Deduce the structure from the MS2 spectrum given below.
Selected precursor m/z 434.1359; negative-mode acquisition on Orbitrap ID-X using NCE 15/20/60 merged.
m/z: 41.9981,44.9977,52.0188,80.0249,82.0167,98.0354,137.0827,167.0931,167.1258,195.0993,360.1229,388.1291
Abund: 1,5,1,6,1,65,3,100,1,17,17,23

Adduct [M+HCOO]- -> M = 434.1359 - 44.9982 = 389.1377 Da
Candidates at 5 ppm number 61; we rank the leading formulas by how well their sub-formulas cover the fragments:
C12H17F2N9O4 +1.4 ppm, 100%
C17H20ClN7O2 +2.6 ppm, 100%
C15H16F5N7 -2.7 ppm, 100%
C17H20ClN7O2 and C15H16F5N7 explain the fragments about equally well. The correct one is C17H20ClN7O2 (+2.6 ppm, RDBE 11).
Taking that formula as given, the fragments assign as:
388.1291 C17H19ClN7O2-, loss of formic acid from the adduct (CH2O2)
195.0993 C7H11N6O-, loss of C11H10ClNO3
167.0931 C7H11N4O-, loss of C11H10ClN3O3
Parts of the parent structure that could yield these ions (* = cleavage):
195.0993 *N1CCN(C(=O)Cn2cnnn2)CC1
Compound: O=C(Cn1cnnn1)N1CCN(C(=O)NC2CCc3c(Cl)cccc32)CC1; Formula: C17H20ClN7O2
Isomers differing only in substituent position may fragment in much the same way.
